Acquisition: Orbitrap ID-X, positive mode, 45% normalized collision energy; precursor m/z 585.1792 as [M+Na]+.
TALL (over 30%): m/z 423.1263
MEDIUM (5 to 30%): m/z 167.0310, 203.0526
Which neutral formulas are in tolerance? C31H31ClF4O3 (+0.3 ppm), C24H34O15 (+0.4 ppm), C15H30ClF6N10O2P (+2.9 ppm), C22H39Cl2F2N4O2PS (+4.2 ppm), C37H27ClN4 (-4.3 ppm); 314 CHNOPSFCl formulas within 5 ppm
Give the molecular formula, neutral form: C24H34O15
Formula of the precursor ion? C24H34NaO15+
Determine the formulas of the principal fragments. 423.1263 C18H24NaO10+, 203.0526 C6H12NaO6+, 167.0310 C6H8NaO4+
What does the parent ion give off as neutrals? C6H10O5 (an anhydrohexose) to 423.1263
Functional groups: ester, alcohol, methoxy, glycoside, benzene ring
Proper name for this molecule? Glomeratose A
2D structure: COc1cc(C=CC(=O)OC2C(O)C(CO)OC2(CO)OC2OC(CO)C(O)C(O)C2O)cc(OC)c1OC
Biological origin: Polygala sibirica, Polygala glomerata and 1 more
